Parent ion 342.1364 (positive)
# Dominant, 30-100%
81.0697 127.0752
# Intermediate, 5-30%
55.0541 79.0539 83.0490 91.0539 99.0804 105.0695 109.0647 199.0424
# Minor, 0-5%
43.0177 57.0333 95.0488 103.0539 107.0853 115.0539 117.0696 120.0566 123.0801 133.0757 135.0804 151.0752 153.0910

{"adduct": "[M+H]+", "neutral_mass": "341.1297", "candidate_formulas": "C19H20ClN3O (-1.1 ppm), C10H24N5O4PS (+1.4 ppm), C16H23NO5S (-1.7 ppm), C9H20FN7O4S (+2.8 ppm); 25 CHNOPSFCl formulas within 5 ppm", "formula": "C16H23NO5S", "smiles": "COc1ccc(S(=O)(=O)NC(=O)C2CCCOCC2)c(C)c1C", "instrument": "Orbitrap ID-X", "collision_energy": "merged NCE 15/20/60"}
